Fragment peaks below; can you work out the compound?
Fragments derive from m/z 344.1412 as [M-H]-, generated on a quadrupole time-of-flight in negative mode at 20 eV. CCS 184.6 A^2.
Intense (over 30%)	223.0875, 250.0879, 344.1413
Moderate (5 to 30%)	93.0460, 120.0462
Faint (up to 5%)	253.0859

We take [M-H]-, so the intact neutral weighs 344.1412 + 1.0073 = 345.1485 Da.
Mass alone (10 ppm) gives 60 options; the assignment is C21H19N3O2, error +2.2 ppm, RDBE 14.
Product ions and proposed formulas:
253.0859 C14H11N3O2-, loss of C7H7
250.0879 C16H12NO2-, loss of C5H6N2
223.0875 C14H11N2O-, loss of C7H7NO
120.0462 C7H6NO-, loss of C14H12N2O
93.0460 C5H5N2-, loss of C16H13NO2
Candidate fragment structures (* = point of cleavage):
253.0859 *C(NC(=O)c1ccccc1)C(=O)Nc1cccnc1
250.0879 *C(=O)C(Cc1ccccc1)NC(=O)c1ccccc1
223.0875 *C(Cc1ccccc1)C(=O)Nc1cccnc1
120.0462 *NC(=O)c1ccccc1
The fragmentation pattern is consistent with C(=O)(NC(Cc1ccccc1)C(=O)Nc1cccnc1)c1ccccc1, formula C21H19N3O2.
